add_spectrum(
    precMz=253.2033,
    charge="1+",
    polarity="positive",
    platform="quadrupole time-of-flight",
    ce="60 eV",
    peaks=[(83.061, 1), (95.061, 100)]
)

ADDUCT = [M+H]+
CANDIDATE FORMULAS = C10H25FN4O2 (-0.5 ppm), C13H24N4O (+4.0 ppm)
FORMULA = C13H24N4O
FRAGMENTS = 95.061 C5H7N2+
GROUPS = urea; imidazole
SMILES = CCC(CC)(CC)NC(=O)NCc1nccn1C
